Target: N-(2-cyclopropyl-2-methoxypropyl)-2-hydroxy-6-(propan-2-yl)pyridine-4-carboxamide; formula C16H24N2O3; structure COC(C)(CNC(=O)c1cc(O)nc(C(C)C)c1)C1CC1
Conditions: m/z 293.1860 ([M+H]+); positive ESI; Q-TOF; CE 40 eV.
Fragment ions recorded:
- TALL [> 30 %]: 136.0766, 137.0842, 164.0715, 166.0763, 181.0985
- MEDIUM [5–30 %]: 77.0389, 91.0550, 93.0704, 108.0813, 118.0658, 146.0608, 163.0874, 165.0681, 193.0979, 205.0987, 261.1602
